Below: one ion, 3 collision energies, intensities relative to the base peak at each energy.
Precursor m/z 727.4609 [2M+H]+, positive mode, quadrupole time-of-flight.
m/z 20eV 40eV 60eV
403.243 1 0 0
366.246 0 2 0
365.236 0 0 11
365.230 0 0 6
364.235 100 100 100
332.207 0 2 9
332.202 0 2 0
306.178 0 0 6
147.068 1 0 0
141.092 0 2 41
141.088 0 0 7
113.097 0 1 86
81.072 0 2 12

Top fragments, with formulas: 364.235 C18H30N5O3+; 141.092 C8H13O2+; 113.097 C7H13O+
Which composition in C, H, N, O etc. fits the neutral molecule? C18H29N5O3
2D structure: COCCC1(C(=O)N2CCC(N(C)Cc3cc(=O)[nH]c(N)n3)C2)CCC1
